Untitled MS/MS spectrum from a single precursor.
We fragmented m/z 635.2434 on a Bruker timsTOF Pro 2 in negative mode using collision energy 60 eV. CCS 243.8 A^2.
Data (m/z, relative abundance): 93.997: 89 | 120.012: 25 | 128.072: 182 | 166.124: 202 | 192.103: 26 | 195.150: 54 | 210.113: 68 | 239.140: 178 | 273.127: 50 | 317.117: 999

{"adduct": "[2M-H]-", "precursor_ion": "C26H43N4O10S2-", "formula": "C13H22N2O5S", "name": "1-(1-methanesulfonylpiperidine-3-amido)cyclopentane-1-carboxylic acid", "smiles": "CS(=O)(=O)N1CCCC(C(=O)NC2(C(=O)O)CCCC2)C1"}
